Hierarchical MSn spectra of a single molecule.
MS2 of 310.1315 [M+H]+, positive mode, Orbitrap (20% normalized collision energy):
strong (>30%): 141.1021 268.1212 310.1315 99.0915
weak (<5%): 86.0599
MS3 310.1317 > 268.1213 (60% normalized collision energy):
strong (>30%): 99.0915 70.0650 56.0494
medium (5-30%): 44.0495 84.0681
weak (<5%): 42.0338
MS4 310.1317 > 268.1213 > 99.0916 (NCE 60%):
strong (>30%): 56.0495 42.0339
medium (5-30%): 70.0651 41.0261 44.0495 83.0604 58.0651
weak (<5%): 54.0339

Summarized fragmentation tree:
C15H21ClN3O2+ -(C2H2O)-> C13H19ClN3O+ -(C8H8ClNO)-> C5H11N2+
From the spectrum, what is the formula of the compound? C15H20ClN3O2. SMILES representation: CC(=O)N1CCN(CC(=O)Nc2cc(Cl)ccc2C)CC1.
